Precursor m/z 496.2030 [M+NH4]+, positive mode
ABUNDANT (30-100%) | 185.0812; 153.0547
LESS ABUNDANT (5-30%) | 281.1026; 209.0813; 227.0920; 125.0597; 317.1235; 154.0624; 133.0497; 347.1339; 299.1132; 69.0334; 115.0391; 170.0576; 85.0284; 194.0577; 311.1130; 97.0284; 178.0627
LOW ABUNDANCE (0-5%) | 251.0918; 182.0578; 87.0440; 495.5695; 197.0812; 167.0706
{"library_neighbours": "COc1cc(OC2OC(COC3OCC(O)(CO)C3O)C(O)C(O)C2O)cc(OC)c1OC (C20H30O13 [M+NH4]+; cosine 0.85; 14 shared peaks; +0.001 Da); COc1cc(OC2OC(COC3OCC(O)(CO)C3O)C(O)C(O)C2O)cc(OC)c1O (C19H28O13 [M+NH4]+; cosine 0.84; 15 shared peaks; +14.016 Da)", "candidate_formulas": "C20H30O13 (+1.1 ppm), C25H26F4N2OS (-2.1 ppm), C23H20F2N8O2 (+3.0 ppm); 157 CHNOPSFCl formulas within 5 ppm", "formula": "C20H30O13", "class": "Organic oxygen compounds > Organooxygen compounds > Carbohydrates and carbohydrate conjugates", "smiles": "COc1cc(OC2OC(COC3OCC(O)C(O)C3O)C(O)C(O)C2O)cc(OC)c1OC", "name": "(2R,3S,4S,5R,6S)-2-[(3,4,5-trihydroxyoxan-2-yl)oxymethyl]-6-(3,4,5-trimethoxyphenoxy)oxane-3,4,5-triol", "instrument": "Orbitrap ID-X", "collision_energy": "stepped or merged NCE 15/20/60"}
